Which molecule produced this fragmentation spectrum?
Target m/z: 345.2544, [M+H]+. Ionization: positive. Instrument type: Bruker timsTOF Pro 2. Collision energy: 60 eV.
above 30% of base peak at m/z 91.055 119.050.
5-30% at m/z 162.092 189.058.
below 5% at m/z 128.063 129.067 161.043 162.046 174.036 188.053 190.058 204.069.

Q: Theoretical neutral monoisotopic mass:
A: 344.2464
Q: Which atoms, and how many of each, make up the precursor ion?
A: C21H33N2O2+
Q: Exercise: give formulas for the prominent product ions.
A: 162.092 C10H12NO+, 119.050 C8H7O+, 91.055 C7H7+
Q: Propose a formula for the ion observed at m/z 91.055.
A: C7H7+
Q: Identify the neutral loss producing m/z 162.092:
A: C11H21NO
Q: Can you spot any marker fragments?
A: 91.055 = benzyl/tropylium
Q: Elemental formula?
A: C21H32N2O2
Q: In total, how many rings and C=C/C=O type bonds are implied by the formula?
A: 7
Q: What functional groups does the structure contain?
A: amide, alcohol, tertiary amine, benzene ring, pyrrolidine
Q: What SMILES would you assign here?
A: CN(C)C(=O)c1cccc(CN2CCCC2C2CCCCC2(C)O)c1
